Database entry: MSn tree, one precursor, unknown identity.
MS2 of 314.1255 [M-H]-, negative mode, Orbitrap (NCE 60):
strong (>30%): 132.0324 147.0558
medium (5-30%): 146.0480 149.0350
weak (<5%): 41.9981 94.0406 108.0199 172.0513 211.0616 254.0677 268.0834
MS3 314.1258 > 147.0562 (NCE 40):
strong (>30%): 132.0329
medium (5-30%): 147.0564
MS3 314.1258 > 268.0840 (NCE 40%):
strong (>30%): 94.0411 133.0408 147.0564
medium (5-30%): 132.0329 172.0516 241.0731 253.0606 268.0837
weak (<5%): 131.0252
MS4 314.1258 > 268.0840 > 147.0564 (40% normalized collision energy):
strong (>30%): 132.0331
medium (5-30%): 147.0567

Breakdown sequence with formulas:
C15H16N5O3- -(C7H9N3O2)-> C8H7N2O-
C15H16N5O3- -(C2H6O)-> C13H10N5O2- -(C5H3N3O)-> C8H7N2O-
{"formula": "C15H17N5O3", "smiles": "O=C(Nc1ccn(CCOC)n1)c1ccc2c(c1)[nH]c(=O)n2C"}
